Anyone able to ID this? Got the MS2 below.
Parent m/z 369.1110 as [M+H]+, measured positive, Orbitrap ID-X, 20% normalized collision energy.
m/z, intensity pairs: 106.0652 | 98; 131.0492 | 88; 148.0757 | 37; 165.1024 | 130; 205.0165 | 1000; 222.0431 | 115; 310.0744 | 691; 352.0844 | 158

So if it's [M+H]+, the molecule itself is 369.1110 - 1.0073 = 368.1037 Da.
Of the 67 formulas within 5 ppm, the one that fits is C19H17ClN4O2 (-0.8 ppm, RDBE 13).
Peak-by-peak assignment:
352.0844 C19H15ClN3O2+, loss of ammonia (H3N)
310.0744 C17H13ClN3O+, loss of C2H5NO
222.0431 C10H9ClN3O+, loss of C9H9NO
205.0165 C10H6ClN2O+, loss of C9H12N2O
165.1024 C9H13N2O+, loss of C10H5ClN2O
148.0757 C9H10NO+, loss of C10H8ClN3O
131.0492 C9H7O+, loss of C10H11ClN4O
106.0652 C7H8N+, loss of C12H10ClN3O2
Which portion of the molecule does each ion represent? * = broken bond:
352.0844 *C(=O)CC(NC(=O)c1cn[nH]c1-c1ccccc1Cl)c1ccccc1
310.0744 *C(NC(=O)c1cn[nH]c1-c1ccccc1Cl)c1ccccc1
222.0431 *NC(=O)c1cn[nH]c1-c1ccccc1Cl
205.0165 *C(=O)c1cn[nH]c1-c1ccccc1Cl
Output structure NC(=O)CC(NC(=O)c1cn[nH]c1-c1ccccc1Cl)c1ccccc1, formula C19H17ClN4O2.
